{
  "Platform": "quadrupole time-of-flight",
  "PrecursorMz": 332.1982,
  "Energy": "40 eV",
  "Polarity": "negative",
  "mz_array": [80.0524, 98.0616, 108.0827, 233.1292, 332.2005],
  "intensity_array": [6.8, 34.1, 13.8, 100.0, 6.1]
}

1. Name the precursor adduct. [M-H]-
2. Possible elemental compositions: C18H27N3O3 (+0.7 ppm), C16H29F2N3S (+1.4 ppm), C15H28FN3O4 (-2.7 ppm); 16 CHNOPSFCl formulas within 10 ppm
3. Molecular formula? C18H27N3O3
4. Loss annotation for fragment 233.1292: C5H9NO
5. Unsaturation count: 7
6. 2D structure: CC(C)c1[nH]ccc1C(=O)N1CCCC(O)(C(=O)N2CCCC2)C1
